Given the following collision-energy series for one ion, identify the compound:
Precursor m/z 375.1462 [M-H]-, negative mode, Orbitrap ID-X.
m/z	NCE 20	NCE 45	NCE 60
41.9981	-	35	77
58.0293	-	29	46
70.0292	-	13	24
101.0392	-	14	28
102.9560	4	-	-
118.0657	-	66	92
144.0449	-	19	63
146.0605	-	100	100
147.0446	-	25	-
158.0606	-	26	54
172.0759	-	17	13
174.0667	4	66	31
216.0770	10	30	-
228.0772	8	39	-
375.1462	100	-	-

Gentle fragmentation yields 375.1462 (C21H19N4O3-) as the main ion, while stronger fragmentation makes 146.0605 (C9H8NO-) the main ion.
1. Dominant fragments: 228.0772 C12H10N3O2-, 216.0770 C11H10N3O2-, 174.0667 C9H8N3O-, 172.0759 C11H10NO-, 158.0606 C10H8NO-, 146.0605 C9H8NO-, 144.0449 C9H6NO-, 118.0657 C8H8N-
2. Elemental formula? C21H20N4O3
3. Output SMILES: N1C(=O)C(CCC(=O)Nc2c(-c3ccccc3)[nH][nH]c2=O)Cc2ccccc21
4. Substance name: 3-(2-oxo-1,2,3,4-tetrahydroquinolin-3-yl)-N-(3-oxo-5-phenyl-2,3-dihydro-1H-pyrazol-4-yl)propanamide
